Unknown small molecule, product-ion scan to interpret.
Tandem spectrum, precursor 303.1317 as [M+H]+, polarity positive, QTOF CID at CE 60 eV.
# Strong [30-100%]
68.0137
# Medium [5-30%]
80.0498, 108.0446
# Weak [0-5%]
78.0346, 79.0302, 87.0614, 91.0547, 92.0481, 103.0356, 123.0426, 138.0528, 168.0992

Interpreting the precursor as [M+H]+ gives M = 303.1317 - 1.0073, i.e. 302.1244 Da.
Elemental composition C14H17F3N2O2 (+0.7 ppm, RDBE 6), picked from 37 formulas within 10 ppm.
Fragment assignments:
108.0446 C6H6NO+, loss of C8H12F3NO
80.0498 C5H6N+, loss of C9H12F3NO2
68.0137 C3H2NO+, loss of C11H16F3NO
Output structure O=C(c1conc1C1CC1)N1CCCC(CC(F)(F)F)C1, formula C14H17F3N2O2.
